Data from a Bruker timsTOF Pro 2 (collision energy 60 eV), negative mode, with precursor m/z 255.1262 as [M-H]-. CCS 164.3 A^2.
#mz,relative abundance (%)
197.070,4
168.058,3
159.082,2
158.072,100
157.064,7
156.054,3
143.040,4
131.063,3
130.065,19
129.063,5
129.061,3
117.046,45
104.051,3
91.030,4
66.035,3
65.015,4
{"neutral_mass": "256.1324", "precursor_ion": "C14H15N4O-", "fragments": "158.072 C9H8N3-; 143.040 C9H5NO-; 130.065 C9H8N-; 66.035 C4H4N-; 65.015 C3HN2-", "formula": "C14H16N4O", "rdbe": "9", "groups": "amide, secondary amine, benzene ring, pyrrolidine, pyrazole", "smiles": "O=C(Nc1cccc(-c2cc[nH]n2)c1)C1CCNC1"}
